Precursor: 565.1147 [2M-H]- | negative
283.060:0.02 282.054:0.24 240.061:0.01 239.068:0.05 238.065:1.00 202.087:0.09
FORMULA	C13H14ClNO4
SMILES	O=C(CC1CCOC1)Nc1ccc(Cl)c(C(=O)O)c1
INSTRUMENT	Bruker timsTOF Pro 2
COLLISION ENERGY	40 eV
CCS	231.9
